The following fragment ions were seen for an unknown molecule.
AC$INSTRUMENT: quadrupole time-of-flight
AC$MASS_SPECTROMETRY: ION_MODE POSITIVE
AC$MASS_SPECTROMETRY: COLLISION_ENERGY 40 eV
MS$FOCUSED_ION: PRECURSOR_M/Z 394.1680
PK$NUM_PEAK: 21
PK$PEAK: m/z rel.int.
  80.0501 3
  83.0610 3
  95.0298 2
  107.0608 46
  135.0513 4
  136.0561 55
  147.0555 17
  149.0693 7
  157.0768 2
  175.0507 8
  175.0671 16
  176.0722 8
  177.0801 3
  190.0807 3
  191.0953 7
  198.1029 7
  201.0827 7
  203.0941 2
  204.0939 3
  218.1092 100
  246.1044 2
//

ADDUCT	[M+H]+
FORMULA	C21H20FN5O2
SMILES	COc1ccc(-c2noc(C(C)Nc3cnn(-c4ccccc4F)c3C)n2)cc1
NAME	1-(2-fluorophenyl)-N-{1-[3-(4-methoxyphenyl)-1,2,4-oxadiazol-5-yl]ethyl}-5-methyl-1H-pyrazol-4-amine
